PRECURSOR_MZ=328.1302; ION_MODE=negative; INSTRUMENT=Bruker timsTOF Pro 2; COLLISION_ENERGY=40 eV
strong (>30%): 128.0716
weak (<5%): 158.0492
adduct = [M-H]-
neutral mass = 329.1376
formula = C17H19N3O4
fragments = 158.0492 C9H6N2O-, 128.0716 C6H10NO2-
groups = carboxylic acid; amide; benzene ring; piperidine
smiles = O=C(O)C1CCN(C(=O)CCc2nc(-c3ccccc3)no2)CC1
